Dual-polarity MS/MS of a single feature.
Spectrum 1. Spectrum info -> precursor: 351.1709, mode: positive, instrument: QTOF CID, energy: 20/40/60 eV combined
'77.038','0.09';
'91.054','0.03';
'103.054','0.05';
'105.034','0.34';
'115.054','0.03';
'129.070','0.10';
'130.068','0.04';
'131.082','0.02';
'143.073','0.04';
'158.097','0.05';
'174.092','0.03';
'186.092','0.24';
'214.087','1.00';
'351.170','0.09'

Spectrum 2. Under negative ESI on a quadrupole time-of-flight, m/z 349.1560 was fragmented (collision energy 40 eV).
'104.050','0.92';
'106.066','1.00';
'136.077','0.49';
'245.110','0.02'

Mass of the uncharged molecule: 350.1636 from 351.1709 as [M+H]+, 350.1633 from 349.1560 as [M-H]-.
{"formula": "C21H22N2O3", "fragments": "from the [M+H]+ precursor, 214.087 C13H12NO2+; 186.092 C12H12NO+; 158.097 C11H12N+; 105.034 C7H5O+; 77.038 C6H5+", "smiles": "c1(NC(=O)CCCc2ncc(-c3ccccc3)o2)ccc(COC)cc1"}
